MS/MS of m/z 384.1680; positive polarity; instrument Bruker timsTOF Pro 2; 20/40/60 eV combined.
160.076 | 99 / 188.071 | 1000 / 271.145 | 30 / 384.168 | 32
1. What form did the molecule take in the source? [M+H]+
2. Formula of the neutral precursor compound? C19H21N5O4
3. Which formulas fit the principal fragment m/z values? 271.145 C16H19N2O2+, 188.071 C11H10NO2+, 160.076 C10H10NO+
4. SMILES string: O=C(O)c1cn(C2CCCN(C(=O)c3ccc(N4CCCC4=O)cc3)C2)nn1
